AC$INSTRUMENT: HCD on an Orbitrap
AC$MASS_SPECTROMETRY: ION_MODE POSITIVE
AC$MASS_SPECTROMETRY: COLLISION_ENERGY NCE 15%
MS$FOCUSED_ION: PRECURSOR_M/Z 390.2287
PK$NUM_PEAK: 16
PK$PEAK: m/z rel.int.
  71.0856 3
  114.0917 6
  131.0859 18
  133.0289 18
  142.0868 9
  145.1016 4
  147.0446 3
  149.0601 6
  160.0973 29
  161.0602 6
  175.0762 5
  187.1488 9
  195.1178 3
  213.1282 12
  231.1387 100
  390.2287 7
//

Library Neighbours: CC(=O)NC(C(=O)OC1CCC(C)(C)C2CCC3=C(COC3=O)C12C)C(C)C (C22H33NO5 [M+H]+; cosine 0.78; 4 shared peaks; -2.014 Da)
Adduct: [M+H-H2O]+
Formula: C22H33NO6
Np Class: Terpenoids; Sesquiterpenoids; Drimane sesquiterpenoids
Smiles: CC(=O)NC(C(=O)OC1CCC(C)(C)C2CC=C3C(=O)OCC3(O)C12C)C(C)C
Name: Berkedrimane B
Reported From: Penicillium solitum
